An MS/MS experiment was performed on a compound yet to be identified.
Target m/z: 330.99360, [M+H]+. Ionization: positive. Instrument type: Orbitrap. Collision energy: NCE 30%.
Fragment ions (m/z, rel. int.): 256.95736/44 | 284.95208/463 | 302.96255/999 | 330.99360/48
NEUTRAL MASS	329.9865
PRECURSOR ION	C11H12IN2O2+
FRAGMENTS	302.96255 C9H8IN2O2+, 284.95208 C9H6IN2O+, 256.95736 C8H6IN2+
NEUTRAL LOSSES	C2H4 (ethylene) to 302.96255; C2H6O (ethanol) to 284.95208
FORMULA	C11H11IN2O2
RDBE	7
GROUPS	ester; pyridine; imidazole
SMILES	CCOC(=O)c1nc2ccc(C)cn2c1I
